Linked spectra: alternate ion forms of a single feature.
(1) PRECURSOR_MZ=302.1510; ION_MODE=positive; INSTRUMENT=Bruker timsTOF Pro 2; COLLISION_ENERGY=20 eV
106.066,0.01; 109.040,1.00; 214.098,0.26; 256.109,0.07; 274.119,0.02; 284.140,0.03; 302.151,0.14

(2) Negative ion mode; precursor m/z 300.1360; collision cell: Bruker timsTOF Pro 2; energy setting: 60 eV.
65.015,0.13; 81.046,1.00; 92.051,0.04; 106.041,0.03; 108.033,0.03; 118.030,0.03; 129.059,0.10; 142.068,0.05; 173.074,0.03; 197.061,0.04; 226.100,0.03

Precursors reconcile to 301.1437 from 302.1510 as [M+H]+; 301.1433 from 300.1360 as [M-H]-.
- Give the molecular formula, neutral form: C16H19N3O3
- Fragment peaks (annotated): from the [M-H]- precursor, 142.068 C10H8N-; 129.059 C9H7N-; 92.051 C6H6N-; 81.046 C4H5N2-; 65.015 C3HN2-
- Best-matching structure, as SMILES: CCOC(=O)CCc1ccc(NC(=O)c2cc(C)n[nH]2)cc1
